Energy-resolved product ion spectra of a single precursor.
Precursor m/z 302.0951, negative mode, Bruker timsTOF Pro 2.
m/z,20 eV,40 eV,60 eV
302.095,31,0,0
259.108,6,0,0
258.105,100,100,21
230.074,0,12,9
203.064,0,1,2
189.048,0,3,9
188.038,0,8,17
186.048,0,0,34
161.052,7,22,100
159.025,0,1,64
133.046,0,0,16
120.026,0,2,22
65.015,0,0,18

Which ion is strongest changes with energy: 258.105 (C14H13FN3O-) at the low end, 161.052 (C9H6FN2-) at the high end.
adduct	[M-H]-
fragments	258.105 C14H13FN3O-, 230.074 C12H9FN3O-, 186.048 C10H5FN3-, 161.052 C9H6FN2-, 65.015 C3HN2-
formula	C15H14FN3O3
smiles	O=C(O)C1CCCN1C(=O)c1cc(-c2ccc(F)cc2)[nH]n1
